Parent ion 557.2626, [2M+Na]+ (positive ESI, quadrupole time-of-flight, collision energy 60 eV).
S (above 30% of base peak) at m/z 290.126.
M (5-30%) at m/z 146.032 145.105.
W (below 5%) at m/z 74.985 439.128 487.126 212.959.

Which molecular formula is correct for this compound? C16H17N3O. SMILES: c1ccc(C)c2c1C(NC(=O)c1cnccn1)CCC2.
